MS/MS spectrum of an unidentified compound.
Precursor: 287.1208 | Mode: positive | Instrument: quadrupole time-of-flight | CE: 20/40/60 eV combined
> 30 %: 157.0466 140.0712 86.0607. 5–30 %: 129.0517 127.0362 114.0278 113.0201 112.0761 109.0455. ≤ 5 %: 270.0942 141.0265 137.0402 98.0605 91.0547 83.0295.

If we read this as [M+H]+, the neutral should be 287.1208 - 1.0073 = 286.1135 Da.
Neutral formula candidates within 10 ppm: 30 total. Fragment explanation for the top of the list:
C13H16F2N2O3 +2.2 ppm, 100%
C7H17F2N6O2P +5.8 ppm, 91%
C16H15FN2O2 +6.2 ppm, 61%
Highest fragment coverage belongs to C13H16F2N2O3, which deviates by +2.2 ppm and has RDBE 6.
Which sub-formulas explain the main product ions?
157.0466 C8H7F2O+, loss of C5H10N2O2
140.0712 C7H10NO2+, loss of C6H7F2NO
137.0402 C8H6FO+, loss of C5H11FN2O2
129.0517 C7H7F2+, loss of C6H10N2O3
127.0362 C7H5F2+, loss of C6H12N2O3
114.0278 C6H4F2+, loss of C7H13N2O3
113.0201 C6H3F2+, loss of C7H14N2O3
112.0761 C6H10NO+, loss of C7H7F2NO2
86.0607 C4H8NO+, loss of C9H9F2NO2
Each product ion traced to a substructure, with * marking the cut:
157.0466 *C(C)Oc1ccc(F)c(F)c1
140.0712 *C(=O)CCCNC(=O)C(*)C
114.0278 *c1ccc(F)c(F)c1
113.0201 *c1ccc(F)c(F)c1
It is 4-[2-(3,4-difluorophenoxy)propanamido]butanamide, C13H16F2N2O3; SMILES string CC(Oc1ccc(F)c(F)c1)C(=O)NCCCC(N)=O.
